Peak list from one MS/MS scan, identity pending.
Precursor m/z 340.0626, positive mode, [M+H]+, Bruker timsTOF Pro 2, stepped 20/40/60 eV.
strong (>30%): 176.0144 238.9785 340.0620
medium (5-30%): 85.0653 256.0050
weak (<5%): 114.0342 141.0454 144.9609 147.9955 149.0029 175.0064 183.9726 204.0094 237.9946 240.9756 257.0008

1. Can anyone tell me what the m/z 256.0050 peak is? C10H8Cl2N3O+
2. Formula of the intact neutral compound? C15H15Cl2N3O2
3. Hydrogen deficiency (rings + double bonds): 9
4. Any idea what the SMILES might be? CC1(NC(=O)c2ccn(-c3ccc(Cl)c(Cl)c3)n2)CCOC1
